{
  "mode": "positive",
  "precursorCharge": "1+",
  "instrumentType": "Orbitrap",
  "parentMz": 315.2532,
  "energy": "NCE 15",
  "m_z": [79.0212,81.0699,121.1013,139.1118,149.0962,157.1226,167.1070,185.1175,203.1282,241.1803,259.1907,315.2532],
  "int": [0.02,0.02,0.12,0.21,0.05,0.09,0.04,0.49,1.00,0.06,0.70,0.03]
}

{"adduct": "[M+H]+", "fragments": "259.1907 C14H27O4+; 241.1803 C14H25O3+; 203.1282 C10H19O4+; 185.1175 C10H17O3+; 157.1226 C9H17O2+; 149.0962 C10H13O+; 139.1118 C9H15O+; 121.1013 C9H13+", "formula": "C18H34O4", "rdbe": "2", "groups": "ester, long alkyl chain", "smiles": "CCCCOC(=O)CCCCCCCCC(=O)OCCCC", "name": "Dibutyl sebacate"}
